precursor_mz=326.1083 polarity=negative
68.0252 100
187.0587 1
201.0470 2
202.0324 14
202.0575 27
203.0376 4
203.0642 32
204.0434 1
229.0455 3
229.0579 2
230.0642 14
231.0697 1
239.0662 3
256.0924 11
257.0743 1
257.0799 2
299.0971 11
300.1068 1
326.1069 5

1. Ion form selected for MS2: [M-H]-
2. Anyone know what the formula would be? C16H17N5OS
3. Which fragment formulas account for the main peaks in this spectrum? 203.0642 C11H11N2S-, 202.0575 C11H10N2S-, 68.0252 C2H2N3-
4. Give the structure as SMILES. O=C(CCn1cncn1)Nc1nc2c3c(ccc2s1)CCCC3
5. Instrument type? Bruker timsTOF Pro 2
6. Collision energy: 40 eV
7. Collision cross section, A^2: 180.6
